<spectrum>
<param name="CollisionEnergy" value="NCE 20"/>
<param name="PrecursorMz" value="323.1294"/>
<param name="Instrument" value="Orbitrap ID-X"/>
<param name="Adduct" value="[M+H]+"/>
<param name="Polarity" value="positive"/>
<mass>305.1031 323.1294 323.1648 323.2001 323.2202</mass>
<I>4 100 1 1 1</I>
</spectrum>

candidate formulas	C13H15F5N4 (+1.4 ppm), C15H21F3O2S (+2.1 ppm), C18H15FN4O (-2.7 ppm), C12H20ClFN4O3 (+4.1 ppm), C12H20ClF5N2 (-4.3 ppm); 27 CHNOPSFCl formulas within 5 ppm
formula	C18H15FN4O
precursor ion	C18H16FN4O+
